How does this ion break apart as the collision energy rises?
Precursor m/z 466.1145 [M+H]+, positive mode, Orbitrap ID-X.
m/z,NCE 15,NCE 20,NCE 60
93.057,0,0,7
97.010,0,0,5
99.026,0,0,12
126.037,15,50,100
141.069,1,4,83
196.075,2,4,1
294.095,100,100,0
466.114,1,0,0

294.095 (C18H16NOS+) rules the low-energy spectrum, and 126.037 (C6H8NS+) rules the high-energy one.
formula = C25H23NO4S2
smiles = COc1ccc(S(=O)(=O)C(CNC(=O)Cc2cccc3ccccc23)c2cccs2)cc1
